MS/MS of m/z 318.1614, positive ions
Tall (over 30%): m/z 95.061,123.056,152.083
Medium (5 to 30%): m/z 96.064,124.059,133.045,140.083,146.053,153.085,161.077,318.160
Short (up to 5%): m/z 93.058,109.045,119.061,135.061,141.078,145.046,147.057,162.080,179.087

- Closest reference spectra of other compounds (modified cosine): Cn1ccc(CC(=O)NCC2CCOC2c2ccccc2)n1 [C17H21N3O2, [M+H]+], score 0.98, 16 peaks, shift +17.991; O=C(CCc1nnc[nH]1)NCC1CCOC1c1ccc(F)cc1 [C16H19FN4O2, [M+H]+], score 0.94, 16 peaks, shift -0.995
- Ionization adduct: [M+H]+
- Exact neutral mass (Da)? 317.1540
- Possible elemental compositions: C17H20FN3O2 (+0.5 ppm), C11H26Cl2FN5 (-2.5 ppm), C11H22F3N3O4 (-6.7 ppm); 29 CHNOPSFCl formulas within 10 ppm
- Which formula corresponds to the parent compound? C17H20FN3O2
- What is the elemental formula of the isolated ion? C17H21FN3O2+
- Best-matching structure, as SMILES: Cc1cc(CC(=O)NCC2CCOC2c2ccc(F)cc2)n[nH]1
- Instrument: Bruker timsTOF Pro 2
- CE: 20/40/60 eV combined
- CCS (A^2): 172.6
